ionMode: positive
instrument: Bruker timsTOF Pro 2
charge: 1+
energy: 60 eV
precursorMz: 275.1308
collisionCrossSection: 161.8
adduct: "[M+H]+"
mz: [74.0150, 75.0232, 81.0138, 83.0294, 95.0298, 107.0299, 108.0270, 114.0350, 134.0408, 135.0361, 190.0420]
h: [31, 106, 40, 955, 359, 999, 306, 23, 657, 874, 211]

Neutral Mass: 274.1230
Precursor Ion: C14H16FN4O+
Fragments: 190.0420 C9H5FN3O+; 95.0298 C6H4F+; 75.0232 C6H3+
Neutral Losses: C5H11N (piperidine) to 190.0420
Formula: C14H15FN4O
Rdbe: 9
Groups: amide; benzene ring; piperidine; aryl fluoride
Smiles: O=C(c1cnn(-c2ccc(F)cc2)n1)N1CCCCC1
